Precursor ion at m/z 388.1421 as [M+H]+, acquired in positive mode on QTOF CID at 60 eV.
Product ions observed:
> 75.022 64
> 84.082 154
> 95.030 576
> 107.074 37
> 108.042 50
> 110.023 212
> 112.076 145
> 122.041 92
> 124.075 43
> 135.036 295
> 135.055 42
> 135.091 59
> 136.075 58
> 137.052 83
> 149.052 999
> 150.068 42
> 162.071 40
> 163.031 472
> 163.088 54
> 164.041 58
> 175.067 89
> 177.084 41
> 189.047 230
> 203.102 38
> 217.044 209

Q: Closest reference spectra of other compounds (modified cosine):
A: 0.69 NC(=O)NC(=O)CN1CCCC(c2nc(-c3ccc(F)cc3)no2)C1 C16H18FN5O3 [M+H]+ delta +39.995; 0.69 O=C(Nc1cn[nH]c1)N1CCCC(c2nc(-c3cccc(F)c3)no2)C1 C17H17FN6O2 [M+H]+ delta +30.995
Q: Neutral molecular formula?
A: C18H18FN5O4
Q: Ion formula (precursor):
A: C18H19FN5O4+
Q: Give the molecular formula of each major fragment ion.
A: 163.031 C8H4FN2O+, 149.052 C8H6FN2+, 95.030 C6H4F+
Q: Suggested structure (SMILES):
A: O=C1CC(C(=O)N2CCCC(c3nc(-c4ccc(F)cc4)no3)C2)NC(=O)N1
